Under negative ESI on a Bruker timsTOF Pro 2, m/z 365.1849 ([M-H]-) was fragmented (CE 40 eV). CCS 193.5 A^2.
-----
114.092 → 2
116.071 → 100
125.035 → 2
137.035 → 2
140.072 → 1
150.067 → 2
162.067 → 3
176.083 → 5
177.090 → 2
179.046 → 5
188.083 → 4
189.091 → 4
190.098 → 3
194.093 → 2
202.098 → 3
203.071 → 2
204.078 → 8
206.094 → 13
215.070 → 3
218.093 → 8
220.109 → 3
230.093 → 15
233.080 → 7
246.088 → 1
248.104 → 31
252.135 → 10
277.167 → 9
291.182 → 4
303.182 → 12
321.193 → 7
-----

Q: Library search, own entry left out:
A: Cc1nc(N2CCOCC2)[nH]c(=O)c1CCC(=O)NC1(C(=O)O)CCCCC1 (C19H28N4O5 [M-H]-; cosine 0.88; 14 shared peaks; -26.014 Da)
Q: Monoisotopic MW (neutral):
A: 366.1903
Q: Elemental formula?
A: C17H26N4O5
Q: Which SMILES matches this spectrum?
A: CCCN(CC(=O)O)C(=O)CCc1c(C)nc(N2CCOCC2)[nH]c1=O
Q: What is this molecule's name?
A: 2-{3-[4-methyl-2-(morpholin-4-yl)-6-oxo-1,6-dihydropyrimidin-5-yl]-N-propylpropanamido}acetic acid
